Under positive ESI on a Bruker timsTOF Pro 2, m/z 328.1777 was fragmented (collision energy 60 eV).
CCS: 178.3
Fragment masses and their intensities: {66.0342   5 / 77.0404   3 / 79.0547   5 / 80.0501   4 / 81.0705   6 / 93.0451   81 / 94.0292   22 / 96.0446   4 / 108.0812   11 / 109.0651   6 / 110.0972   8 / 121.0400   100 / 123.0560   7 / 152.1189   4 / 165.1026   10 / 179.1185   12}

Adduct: [M+H]+
Neutral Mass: 327.1695
Precursor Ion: C17H22N5O2+
Fragments: 179.1185 C10H15N2O+; 121.0400 C6H5N2O+; 108.0812 C7H10N+; 94.0292 C5H4NO+; 93.0451 C5H5N2+
Formula: C17H21N5O2
Smiles: CCc1nnc(C23CCCC2CN(C(=O)c2cncnc2C)C3)o1
